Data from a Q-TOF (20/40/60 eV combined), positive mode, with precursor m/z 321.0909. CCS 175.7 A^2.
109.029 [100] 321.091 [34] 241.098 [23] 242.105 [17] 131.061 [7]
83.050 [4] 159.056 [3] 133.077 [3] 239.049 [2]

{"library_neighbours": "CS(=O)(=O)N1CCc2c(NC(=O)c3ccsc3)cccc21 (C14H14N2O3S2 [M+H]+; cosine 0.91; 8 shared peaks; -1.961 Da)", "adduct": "[M+H]+", "formula": "C15H16N2O4S", "rdbe": "9", "groups": "amide; aniline nitrogen; sulfonamide; benzene ring; furan", "smiles": "Cc1occc1C(=O)Nc1cccc2c1CCN2S(C)(=O)=O"}
